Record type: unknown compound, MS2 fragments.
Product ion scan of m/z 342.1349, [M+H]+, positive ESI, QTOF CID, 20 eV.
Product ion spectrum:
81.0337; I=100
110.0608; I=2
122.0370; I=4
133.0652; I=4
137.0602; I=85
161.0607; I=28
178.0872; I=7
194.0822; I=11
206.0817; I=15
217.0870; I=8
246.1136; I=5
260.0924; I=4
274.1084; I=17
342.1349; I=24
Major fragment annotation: 161.0607 C10H9O2+, 137.0602 C8H9O2+, 81.0337 C5H5O+. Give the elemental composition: C19H19NO5. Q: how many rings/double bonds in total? 11. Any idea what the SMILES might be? c1cccc(OC)c1OCC(=O)N(Cc1ccco1)Cc1ccco1.
